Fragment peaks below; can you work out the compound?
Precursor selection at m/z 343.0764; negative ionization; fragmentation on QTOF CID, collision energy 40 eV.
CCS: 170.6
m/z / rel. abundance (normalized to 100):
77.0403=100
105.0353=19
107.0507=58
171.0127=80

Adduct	[M-H]-
Precursor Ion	C17H15N2O4S-
Fragments	171.0127 C7H7O3S-; 107.0507 C7H7O-; 77.0403 C6H5-
Formula	C17H16N2O4S
Smiles	COc1ccccc1S(=O)(=O)Nc1c(C)noc1-c1ccccc1
